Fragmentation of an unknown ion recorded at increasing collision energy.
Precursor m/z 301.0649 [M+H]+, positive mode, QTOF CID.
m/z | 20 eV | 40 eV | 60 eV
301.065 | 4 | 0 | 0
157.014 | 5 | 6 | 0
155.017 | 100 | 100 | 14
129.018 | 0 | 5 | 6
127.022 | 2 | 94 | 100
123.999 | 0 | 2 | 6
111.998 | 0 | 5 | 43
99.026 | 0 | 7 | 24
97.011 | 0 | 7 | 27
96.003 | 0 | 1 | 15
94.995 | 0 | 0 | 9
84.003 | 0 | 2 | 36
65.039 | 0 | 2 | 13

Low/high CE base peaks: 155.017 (C7H7O2S+) / 127.022 (C6H7OS+).
- Fragment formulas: 155.017 C7H7O2S+; 127.022 C6H7OS+; 111.998 C5H4OS+; 99.026 C5H7S+; 97.011 C5H5S+; 96.003 C5H4S+; 84.003 C4H4S+
- Formula: C15H12N2O3S
- SMILES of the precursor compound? COC(=O)c1ccc(Cn2cnc3ccccc3c2=O)s1
